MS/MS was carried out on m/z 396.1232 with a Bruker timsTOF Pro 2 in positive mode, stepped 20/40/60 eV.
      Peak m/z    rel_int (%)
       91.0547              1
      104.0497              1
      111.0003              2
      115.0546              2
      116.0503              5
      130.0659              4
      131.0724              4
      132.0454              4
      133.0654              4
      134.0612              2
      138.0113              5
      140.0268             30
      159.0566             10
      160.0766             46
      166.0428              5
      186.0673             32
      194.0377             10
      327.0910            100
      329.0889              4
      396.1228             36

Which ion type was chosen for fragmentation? [M+H]+. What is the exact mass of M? 395.1149. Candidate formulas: C20H18ClN5O2 (+2.6 ppm), C19H18N5O3P (+3.0 ppm), C23H22FNS2 (-4.7 ppm), C19H19F2NO6 (-5.4 ppm), C23H14FN5O (-5.9 ppm); 149 CHNOPSFCl formulas within 10 ppm. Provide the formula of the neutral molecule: C20H18ClN5O2. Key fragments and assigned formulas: 327.0910 C18H16ClN2O2+, 194.0377 C10H9ClNO+, 166.0428 C9H9ClN+, 160.0766 C10H10NO+, 140.0268 C7H7ClN+, 138.0113 C7H5ClN+, 132.0454 C8H6NO+, 116.0503 C8H6N+. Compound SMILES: O=C(NC1CCN(c2cccc(Cl)c2)C1=O)c1ccccc1Cn1cncn1.
